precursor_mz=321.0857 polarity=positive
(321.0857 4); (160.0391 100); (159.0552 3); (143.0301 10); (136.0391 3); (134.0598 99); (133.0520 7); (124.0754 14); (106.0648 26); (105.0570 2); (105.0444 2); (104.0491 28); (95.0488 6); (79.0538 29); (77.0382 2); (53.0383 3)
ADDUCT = [M+H]+
FORMULA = C16H11F3N2O2
PRECURSOR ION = C16H12F3N2O2+
FRAGMENTS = 160.0391 C9H6NO2+; 134.0598 C8H8NO+; 133.0520 C8H7NO+; 106.0648 C7H8N+; 104.0491 C7H6N+; 79.0538 C6H7+
DIAGNOSTIC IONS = 77.0382 = phenyl
SMILES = Cc1ccc2oc(C(=O)Nc3ccc(C(F)(F)F)cc3)cc2n1
INSTRUMENT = Orbitrap ID-X
COLLISION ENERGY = 60% (normalized)
